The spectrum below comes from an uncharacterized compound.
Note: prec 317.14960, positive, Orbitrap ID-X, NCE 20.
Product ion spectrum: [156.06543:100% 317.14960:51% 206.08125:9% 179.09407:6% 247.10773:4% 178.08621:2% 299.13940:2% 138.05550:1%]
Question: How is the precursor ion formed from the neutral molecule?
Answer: [M+H]+
Question: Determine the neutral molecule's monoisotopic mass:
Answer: 316.1423
Question: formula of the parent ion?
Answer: C17H21N2O4+
Question: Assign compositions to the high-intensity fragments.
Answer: 247.10773 C13H15N2O3+; 206.08125 C11H12NO3+; 179.09407 C10H13NO2+
Question: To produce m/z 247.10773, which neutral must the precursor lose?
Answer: C4H6O
Question: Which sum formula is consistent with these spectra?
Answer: C17H20N2O4
Question: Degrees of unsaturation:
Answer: 9
Question: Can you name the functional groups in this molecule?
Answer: amide, methoxy, benzene ring
Question: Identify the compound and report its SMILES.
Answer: CCCc1nc(C(=O)N2CC(C)Oc3ccc(OC)cc32)co1
Question: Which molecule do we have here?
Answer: 6-methoxy-2-methyl-4-(2-propyl-1,3-oxazole-4-carbonyl)-3,4-dihydro-2H-1,4-benzoxazine
